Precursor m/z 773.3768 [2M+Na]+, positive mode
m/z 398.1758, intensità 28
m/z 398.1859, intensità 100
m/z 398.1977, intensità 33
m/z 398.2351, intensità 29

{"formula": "C23H25N3O2", "instrument": "Bruker timsTOF Pro 2", "collision_energy": "40 eV", "ccs": "283.3"}
